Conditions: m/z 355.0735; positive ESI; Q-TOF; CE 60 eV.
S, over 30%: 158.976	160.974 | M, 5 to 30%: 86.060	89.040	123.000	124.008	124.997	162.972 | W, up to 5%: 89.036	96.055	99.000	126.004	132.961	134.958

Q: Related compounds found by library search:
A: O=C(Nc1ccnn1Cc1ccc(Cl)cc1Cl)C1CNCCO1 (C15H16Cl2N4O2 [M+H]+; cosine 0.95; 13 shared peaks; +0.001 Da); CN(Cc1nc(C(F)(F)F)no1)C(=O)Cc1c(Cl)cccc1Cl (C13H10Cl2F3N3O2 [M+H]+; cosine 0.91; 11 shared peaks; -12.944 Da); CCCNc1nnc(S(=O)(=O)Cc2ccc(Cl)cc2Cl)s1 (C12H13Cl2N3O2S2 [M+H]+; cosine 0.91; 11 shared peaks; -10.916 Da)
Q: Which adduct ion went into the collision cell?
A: [M+H]+
Q: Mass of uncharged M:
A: 354.0650
Q: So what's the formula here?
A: C15H16Cl2N4O2
Q: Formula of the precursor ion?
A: C15H17Cl2N4O2+
Q: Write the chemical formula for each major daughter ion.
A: 158.976 C7H5Cl2+; 124.008 C7H5Cl+; 123.000 C7H4Cl+; 89.040 C7H5+; 86.060 C4H8NO+
Q: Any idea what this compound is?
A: N-{1-[(2,3-dichlorophenyl)methyl]-1H-pyrazol-5-yl}morpholine-2-carboxamide
Q: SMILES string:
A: O=C(Nc1ccnn1Cc1cccc(Cl)c1Cl)C1CNCCO1
